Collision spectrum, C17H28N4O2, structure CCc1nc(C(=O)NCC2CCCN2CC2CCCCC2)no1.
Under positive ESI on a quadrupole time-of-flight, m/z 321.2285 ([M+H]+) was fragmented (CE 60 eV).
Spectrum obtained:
84.0817 999
127.0873 409
70.0663 258
166.1597 187
97.1018 171
82.0661 154
98.0972 112
69.0707 69
180.1751 40
124.0869 39
67.0553 35
223.1830 31
99.0920 29
125.0716 29
67.0421 29
96.0558 29
111.0436 27
95.0860 27
152.0834 27
CCS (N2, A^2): 183.5
